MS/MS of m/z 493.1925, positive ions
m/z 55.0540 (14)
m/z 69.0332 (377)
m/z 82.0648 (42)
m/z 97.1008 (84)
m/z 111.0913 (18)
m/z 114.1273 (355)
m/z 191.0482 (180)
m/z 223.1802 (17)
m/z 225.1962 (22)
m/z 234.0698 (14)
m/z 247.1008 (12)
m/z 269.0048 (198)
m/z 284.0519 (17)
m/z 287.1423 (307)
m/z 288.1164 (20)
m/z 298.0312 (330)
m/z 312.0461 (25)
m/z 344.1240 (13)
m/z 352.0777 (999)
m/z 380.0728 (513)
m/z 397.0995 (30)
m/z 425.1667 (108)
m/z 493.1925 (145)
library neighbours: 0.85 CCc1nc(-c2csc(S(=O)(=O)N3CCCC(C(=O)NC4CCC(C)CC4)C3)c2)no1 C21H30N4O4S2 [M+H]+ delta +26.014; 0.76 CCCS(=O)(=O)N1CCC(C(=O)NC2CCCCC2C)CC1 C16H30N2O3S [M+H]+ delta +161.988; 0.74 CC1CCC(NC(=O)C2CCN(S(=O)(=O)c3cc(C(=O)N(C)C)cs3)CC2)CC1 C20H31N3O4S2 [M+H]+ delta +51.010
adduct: [M+H]+
candidate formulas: C17H29ClN8O7 (+0.9 ppm), C17H28F4N4O8 (+1.8 ppm), C23H32N4O4S2 (-2.6 ppm); 166 CHNOPSFCl formulas within 5 ppm
formula: C23H32N4O4S2
fragments: 380.0728 C16H18N3O4S2+; 352.0777 C15H18N3O3S2+; 69.0332 C4H5O+
rdbe: 10
smiles: Cc1sc(-c2noc(C3CC3)n2)cc1S(=O)(=O)N1CCC(C(=O)NC2CCC(C)CC2)CC1
instrument: Orbitrap ID-X
collision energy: NCE 30%
